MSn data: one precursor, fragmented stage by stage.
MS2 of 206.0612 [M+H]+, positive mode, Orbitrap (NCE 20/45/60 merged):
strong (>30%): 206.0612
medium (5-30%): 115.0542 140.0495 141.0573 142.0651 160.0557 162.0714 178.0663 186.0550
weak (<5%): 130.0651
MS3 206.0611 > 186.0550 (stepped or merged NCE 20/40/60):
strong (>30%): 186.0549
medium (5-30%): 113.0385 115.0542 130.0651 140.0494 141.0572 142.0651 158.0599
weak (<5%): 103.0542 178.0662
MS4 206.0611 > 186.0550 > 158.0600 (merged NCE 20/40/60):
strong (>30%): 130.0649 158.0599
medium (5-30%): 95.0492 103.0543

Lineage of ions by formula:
C11H9FNO2+ -(FH)-> C11H8NO2+ -(CO)-> C10H8NO+
1. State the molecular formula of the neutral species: C11H8FNO2
2. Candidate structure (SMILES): Cc1cc(F)c2ncc(C(=O)O)cc2c1
3. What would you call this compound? 8-fluoro-6-methylquinoline-3-carboxylic acid
